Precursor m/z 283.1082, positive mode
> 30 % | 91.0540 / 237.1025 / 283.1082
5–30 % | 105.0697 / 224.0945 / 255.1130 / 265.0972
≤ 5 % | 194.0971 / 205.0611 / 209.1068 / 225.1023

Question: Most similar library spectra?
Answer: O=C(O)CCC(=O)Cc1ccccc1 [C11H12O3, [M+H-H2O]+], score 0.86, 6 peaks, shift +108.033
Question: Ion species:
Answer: [M+H]+
Question: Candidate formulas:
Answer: C9H14N8OS (-0.7 ppm), C9H20ClN4O2P (-1.1 ppm), C16H14N2O3 (+1.7 ppm), C12H18F3O2P (+4.5 ppm); 17 CHNOPSFCl formulas within 5 ppm
Question: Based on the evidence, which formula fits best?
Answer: C16H14N2O3
Question: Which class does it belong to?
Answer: Indazoles
Question: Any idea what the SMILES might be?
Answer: O=C(O)COc1nn(Cc2ccccc2)c2ccccc12
Question: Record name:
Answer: bendazac
Question: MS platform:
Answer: Orbitrap ID-X
Question: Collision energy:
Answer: 20% (normalized)
